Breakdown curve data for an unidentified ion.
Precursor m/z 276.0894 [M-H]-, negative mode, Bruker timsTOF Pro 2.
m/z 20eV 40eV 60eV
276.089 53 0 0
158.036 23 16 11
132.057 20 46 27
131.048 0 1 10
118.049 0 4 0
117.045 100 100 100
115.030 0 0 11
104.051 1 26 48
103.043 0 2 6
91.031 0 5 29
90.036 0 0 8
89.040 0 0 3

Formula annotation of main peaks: 158.036 C8H4N3O-; 132.057 C7H6N3-; 117.045 C7H5N2-; 115.030 C7H3N2-
Proposed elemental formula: C15H11N5O
Any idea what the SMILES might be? O=C(Nc1ccc2c[nH]nc2c1)c1cnn2ccccc12
